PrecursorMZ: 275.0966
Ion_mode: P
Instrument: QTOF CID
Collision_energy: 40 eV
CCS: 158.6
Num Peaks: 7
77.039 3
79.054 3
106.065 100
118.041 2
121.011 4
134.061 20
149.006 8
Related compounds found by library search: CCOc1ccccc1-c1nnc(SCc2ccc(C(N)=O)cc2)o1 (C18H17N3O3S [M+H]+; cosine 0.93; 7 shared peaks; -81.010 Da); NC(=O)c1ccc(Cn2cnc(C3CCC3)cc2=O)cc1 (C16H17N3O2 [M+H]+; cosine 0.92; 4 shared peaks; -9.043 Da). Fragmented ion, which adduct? [M+H]+. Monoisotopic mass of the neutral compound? 274.0888. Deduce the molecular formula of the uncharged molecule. C13H14N4OS. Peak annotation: 149.006 C8H5OS+, 134.061 C8H8NO+, 106.065 C7H8N+. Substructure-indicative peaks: 77.039 = phenyl. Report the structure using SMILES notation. C1CC1c1nnc(SCc2ccc(C(N)=O)cc2)[nH]1.
